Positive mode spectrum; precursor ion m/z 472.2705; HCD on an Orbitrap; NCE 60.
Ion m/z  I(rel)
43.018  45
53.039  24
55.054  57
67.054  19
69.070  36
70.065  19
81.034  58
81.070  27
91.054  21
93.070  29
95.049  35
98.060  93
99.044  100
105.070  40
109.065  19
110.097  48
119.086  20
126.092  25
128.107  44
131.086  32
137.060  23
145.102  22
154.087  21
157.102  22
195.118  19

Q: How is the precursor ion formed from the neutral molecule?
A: [M+H-2H2O]+
Q: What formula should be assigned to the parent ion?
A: C27H38NO6+
Q: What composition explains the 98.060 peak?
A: C5H8NO+
Q: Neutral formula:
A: C27H41NO8
Q: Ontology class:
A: Lipids and lipid-like molecules / Fatty Acyls
Q: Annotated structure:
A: CC(=O)OC(C)C=CC(=O)NC1CC(C)C(CC=C(C)C=CC2OC(C)(O)CC3(CO3)C2O)OC1C
Q: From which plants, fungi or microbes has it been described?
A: Burkholderia thailandensis
